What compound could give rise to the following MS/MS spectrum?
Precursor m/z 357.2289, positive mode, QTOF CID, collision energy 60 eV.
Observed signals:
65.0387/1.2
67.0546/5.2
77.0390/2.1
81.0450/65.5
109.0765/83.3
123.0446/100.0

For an [M+H]+ ion, the uncharged species has mass 357.2289 - 1.0073 = 356.2216 Da.
Elemental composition C20H28N4O2 (+1.1 ppm, RDBE 9), picked from 34 formulas within 10 ppm.
Annotated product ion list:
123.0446 C7H7O2+, loss of C13H22N4
109.0765 C6H9N2+, loss of C14H20N2O2
81.0450 C4H5N2+, loss of C16H24N2O2
67.0546 C5H7+, loss of C15H22N4O2
Fragments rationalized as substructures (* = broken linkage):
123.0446 *C(=O)c1oc(C)cc1C
109.0765 *Cc1nccn1CC
What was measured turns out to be c1(C)cc(C)c(C(=O)N(Cc2nccn2CC)C2CC23CCNCC3)o1, i.e. C20H28N4O2.
